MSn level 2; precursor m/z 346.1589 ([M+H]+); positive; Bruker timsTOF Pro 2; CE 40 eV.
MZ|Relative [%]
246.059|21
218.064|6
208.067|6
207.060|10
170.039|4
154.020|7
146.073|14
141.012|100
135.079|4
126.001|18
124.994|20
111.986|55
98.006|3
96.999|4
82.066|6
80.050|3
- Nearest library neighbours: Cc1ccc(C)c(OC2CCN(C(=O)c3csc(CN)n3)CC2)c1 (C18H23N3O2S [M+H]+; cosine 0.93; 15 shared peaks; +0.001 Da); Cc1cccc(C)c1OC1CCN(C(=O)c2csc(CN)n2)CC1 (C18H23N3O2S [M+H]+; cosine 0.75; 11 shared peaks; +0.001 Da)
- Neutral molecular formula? C18H23N3O2S
- Identify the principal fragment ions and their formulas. 207.060 C10H11N2OS+, 141.012 C5H5N2OS+, 126.001 C5H4NOS+, 124.994 C5H3NOS+, 111.986 C4H2NOS+
- 2D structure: O=C(c1csc(CN)n1)N1CCC(Oc2ccc(C)c(C)c2)CC1
- Which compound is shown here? 1-{4-[4-(3,4-dimethylphenoxy)piperidine-1-carbonyl]-1,3-thiazol-2-yl}methanamine
